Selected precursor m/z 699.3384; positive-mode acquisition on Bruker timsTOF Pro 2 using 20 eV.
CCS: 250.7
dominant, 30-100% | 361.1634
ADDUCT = [2M+Na]+
FORMULA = C19H22N4O2
FRAGMENTS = 361.1634 C19H22N4NaO2+
